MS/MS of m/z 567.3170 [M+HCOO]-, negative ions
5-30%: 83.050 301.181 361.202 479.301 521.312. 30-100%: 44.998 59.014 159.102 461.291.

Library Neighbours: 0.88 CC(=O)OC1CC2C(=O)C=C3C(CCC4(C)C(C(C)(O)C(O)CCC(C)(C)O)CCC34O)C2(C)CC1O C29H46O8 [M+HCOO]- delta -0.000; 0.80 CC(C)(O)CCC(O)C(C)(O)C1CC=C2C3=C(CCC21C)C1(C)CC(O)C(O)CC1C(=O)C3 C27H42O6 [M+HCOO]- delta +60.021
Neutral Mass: 522.3193
Formula: C29H46O8
Precursor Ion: C30H47O10-
Smiles: CC(=O)OC1CC2(C)C(CC1O)C(=O)C=C1C2CCC2(C)C(C(C)(O)C(O)CCC(C)(C)O)CCC12O
Name: 2-O-Acetyl-20-hydroxyecdysone
Instrument: Orbitrap ID-X
Collision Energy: NCE 30%
